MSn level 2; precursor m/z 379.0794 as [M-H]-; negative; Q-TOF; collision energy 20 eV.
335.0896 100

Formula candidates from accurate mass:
C17H20N2O4S2 (+0.6 ppm), C18H13FN6OS (+2.9 ppm), C13H17F5O7 (-7.3 ppm), C20H16N2O4S (+9.5 ppm); 171 CHNOPSFCl formulas within 10 ppm
Best-fit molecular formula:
C17H20N2O4S2
Product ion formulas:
335.0896 C16H19N2O2S2-
Compound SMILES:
O=C(O)C(c1ccccc1)N1CCC(NS(=O)(=O)c2cccs2)CC1
